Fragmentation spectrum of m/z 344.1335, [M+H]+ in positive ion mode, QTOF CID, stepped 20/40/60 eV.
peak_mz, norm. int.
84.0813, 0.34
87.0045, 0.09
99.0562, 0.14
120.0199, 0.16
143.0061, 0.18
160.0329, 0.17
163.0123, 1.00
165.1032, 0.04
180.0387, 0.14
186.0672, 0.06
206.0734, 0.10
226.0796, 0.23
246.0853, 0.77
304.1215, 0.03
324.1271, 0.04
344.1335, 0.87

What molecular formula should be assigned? C14H16F3N5O2. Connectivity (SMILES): Cn1cc(OC2CCCC2NC(=O)c2[nH]ncc2C(F)(F)F)cn1. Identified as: N-[(1S,2R)-2-[(1-methyl-1H-pyrazol-4-yl)oxy]cyclopentyl]-4-(trifluoromethyl)-1H-pyrazole-5-carboxamide.
